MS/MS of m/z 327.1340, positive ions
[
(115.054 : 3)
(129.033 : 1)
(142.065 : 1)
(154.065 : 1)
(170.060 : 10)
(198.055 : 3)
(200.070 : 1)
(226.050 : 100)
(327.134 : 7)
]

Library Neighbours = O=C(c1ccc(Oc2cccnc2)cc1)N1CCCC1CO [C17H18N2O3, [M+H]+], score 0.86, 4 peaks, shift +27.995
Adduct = [M+H]+
Formula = C18H18N2O4
Fragments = 226.050 C13H8NO3+, 198.055 C12H8NO2+, 170.060 C11H8NO+
Groups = amide; benzene ring
Smiles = Cn1c(C(=O)NCC2CCCO2)cc2c(=O)oc3ccccc3c21
Name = 1-METHYL-4-OXO-N-[(OXOLAN-2-YL)METHYL]-1H,4H-CHROMENO[4,3-B]PYRROLE-2-CARBOXAMIDE
Instrument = Orbitrap ID-X
Collision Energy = NCE 20/30/60 merged
